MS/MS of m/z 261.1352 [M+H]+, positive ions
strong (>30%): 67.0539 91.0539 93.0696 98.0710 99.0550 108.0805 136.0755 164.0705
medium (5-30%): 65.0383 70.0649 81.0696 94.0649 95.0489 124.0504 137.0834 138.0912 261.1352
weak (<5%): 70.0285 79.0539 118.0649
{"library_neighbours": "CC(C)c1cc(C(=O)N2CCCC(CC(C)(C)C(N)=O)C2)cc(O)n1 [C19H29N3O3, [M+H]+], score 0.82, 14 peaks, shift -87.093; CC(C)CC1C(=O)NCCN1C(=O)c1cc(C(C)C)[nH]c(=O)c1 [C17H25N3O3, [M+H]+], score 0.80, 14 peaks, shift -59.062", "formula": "C13H16N4O2", "precursor_ion": "C13H17N4O2+", "rdbe": "8", "smiles": "C(C)(C)c1cc(C(=O)Nc2ccnn2C)cc(=O)[nH]1", "instrument": "Orbitrap ID-X", "collision_energy": "NCE 45"}
